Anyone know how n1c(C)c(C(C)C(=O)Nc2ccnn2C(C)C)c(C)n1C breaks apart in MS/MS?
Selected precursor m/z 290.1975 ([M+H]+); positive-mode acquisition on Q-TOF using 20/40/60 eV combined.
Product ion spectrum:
80.0501 25
81.0577 24
82.0657 36
84.0562 43
122.0841 30
137.1077 999
165.1027 56
248.1508 305
290.1978 305
